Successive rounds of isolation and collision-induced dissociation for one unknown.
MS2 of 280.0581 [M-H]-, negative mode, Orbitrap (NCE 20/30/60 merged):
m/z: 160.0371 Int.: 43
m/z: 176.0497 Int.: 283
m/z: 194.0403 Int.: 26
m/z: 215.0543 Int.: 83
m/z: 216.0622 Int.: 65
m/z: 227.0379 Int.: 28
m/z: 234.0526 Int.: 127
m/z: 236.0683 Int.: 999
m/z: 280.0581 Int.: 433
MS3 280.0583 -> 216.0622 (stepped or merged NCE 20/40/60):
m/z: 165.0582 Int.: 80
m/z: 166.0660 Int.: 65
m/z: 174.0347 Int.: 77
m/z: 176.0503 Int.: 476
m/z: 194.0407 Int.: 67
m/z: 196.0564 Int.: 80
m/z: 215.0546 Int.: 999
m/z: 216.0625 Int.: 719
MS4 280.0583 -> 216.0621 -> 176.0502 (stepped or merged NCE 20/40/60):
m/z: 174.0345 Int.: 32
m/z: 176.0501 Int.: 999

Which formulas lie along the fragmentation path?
C14H9F3NO2- -(CHFO2)-> C13H8F2N- -(F2H2)-> C13H6N-
Q: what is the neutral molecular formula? C14H10F3NO2
Compound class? Benzene and substituted derivatives / Benzoic acids and derivatives
Annotated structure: O=C(O)c1ccccc1Nc1cccc(C(F)(F)F)c1
Chemical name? flufenamic acid
